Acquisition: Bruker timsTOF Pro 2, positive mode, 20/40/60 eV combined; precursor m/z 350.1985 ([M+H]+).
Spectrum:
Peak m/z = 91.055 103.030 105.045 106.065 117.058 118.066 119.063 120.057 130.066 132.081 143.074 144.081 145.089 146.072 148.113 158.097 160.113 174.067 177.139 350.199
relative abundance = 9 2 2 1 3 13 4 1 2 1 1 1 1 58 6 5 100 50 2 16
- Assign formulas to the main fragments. 174.067 C9H8N3O+, 160.113 C11H14N+, 158.097 C11H12N+, 148.113 C10H14N+, 146.072 C8H8N3+, 118.066 C8H8N+, 117.058 C8H7N+, 91.055 C7H7+
- What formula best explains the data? C20H23N5O
- What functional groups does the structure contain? amide, aniline nitrogen, nitrile, benzene ring, pyridine, pyrrolidine
- Assigned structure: CN(CC(=O)NCc1ccccc1N1CCCC1)c1ccc(C#N)cn1
